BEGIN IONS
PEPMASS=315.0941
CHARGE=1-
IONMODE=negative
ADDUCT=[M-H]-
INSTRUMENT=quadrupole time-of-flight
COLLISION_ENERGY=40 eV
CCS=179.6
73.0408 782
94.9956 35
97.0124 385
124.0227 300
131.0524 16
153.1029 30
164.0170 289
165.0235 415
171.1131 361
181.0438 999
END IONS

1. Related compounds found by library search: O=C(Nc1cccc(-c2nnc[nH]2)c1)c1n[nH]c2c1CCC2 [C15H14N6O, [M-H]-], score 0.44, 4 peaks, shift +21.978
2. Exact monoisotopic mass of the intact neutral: 316.1012
3. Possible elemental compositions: C14H21ClN2O2S (+0.5 ppm), C13H10F2N8 (+5.5 ppm), C14H15F3N2O3 (-6.6 ppm), C15H19F2O3P (-8.3 ppm); 59 CHNOPSFCl formulas within 10 ppm
4. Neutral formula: C14H21ClN2O2S
5. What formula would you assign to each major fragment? 181.0438 C8H9N2OS-; 171.1131 C8H15N2O2-; 124.0227 C6H6NS-; 97.0124 C5H5S-; 73.0408 C2H5N2O-
6. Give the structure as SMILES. CC(C)(C)CC(=O)NCC(=O)NCCc1ccc(Cl)s1
